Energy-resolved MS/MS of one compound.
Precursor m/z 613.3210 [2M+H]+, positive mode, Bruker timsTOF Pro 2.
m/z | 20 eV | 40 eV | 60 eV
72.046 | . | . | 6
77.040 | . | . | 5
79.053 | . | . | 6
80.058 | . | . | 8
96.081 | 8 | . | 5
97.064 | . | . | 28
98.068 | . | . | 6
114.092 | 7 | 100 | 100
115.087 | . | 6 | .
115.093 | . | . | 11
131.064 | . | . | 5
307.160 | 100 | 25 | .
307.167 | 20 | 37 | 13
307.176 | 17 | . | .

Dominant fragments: 114.092 C6H12NO+; 97.064 C6H9O+. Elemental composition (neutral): C14H21F3N2O2. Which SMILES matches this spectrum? O=C(NC1CCCC(C(F)(F)F)C1)NC1CC2CCC1O2.
